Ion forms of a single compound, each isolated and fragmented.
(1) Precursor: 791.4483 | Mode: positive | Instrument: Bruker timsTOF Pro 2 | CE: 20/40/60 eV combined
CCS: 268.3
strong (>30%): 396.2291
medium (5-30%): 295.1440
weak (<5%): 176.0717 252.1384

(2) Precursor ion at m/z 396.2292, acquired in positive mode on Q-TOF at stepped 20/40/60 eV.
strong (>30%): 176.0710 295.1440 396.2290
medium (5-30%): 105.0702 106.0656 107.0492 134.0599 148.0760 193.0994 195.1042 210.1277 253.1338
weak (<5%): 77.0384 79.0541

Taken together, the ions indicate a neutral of 395.2205 from 791.4483 as [2M+H]+; 395.2219 from 396.2292 as [M+H]+.
Question: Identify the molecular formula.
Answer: C23H29N3O3
Question: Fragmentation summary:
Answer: from the [M+H]+ precursor, 295.1440 C18H19N2O2+; 253.1338 C16H17N2O+; 176.0710 C10H10NO2+; 148.0760 C9H10NO+; 106.0656 C7H8N+
Question: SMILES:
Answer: CC(=O)Nc1cc(C(=O)NCc2cccc(CN3CCOC(C)C3)c2)ccc1C
Question: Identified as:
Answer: 3-acetamido-4-methyl-N-({3-[(2-methylmorpholin-4-yl)methyl]phenyl}methyl)benzamide
